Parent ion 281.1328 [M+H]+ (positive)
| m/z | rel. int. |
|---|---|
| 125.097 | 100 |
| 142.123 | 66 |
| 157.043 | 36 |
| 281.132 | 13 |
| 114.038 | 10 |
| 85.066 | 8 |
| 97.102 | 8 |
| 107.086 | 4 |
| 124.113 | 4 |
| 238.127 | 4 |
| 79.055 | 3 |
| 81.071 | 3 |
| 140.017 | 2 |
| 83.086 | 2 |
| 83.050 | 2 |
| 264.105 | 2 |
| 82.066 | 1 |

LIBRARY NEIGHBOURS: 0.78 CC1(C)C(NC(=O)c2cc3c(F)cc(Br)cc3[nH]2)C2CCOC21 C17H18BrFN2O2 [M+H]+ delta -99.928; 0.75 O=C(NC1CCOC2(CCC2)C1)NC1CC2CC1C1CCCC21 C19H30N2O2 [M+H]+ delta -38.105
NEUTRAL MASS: 280.1245
CANDIDATE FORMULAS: C12H14F2N6 (+2.6 ppm), C13H25ClO2S (-3.1 ppm), C14H20N2O2S (+3.5 ppm); 24 CHNOPSFCl formulas within 10 ppm
FORMULA: C14H20N2O2S
PRECURSOR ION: C14H21N2O2S+
SMILES: Cc1cscc1NC(=O)NC1(C2CCCCO2)CC1
INSTRUMENT: Bruker timsTOF Pro 2
COLLISION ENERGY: 20 eV
CCS: 163.9
